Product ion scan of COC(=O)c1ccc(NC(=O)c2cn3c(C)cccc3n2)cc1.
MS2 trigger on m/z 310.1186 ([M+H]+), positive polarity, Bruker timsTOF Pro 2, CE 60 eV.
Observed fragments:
m/z  RA  annotation
131.0609  100  C8H7N2+
104.0498  69  C7H6N+
159.0558  32  C9H7N2O+
103.0295  30
77.0386  25  C6H5+
78.0338  14
127.0126  8
103.0548  6
105.0453  5
76.0181  5
130.0658  4
92.0496  3  C6H6N+
91.0415  3  C6H5N+
142.0777  3
96.0444  2
75.0235  2  C6H3+
CCS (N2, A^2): 172.7
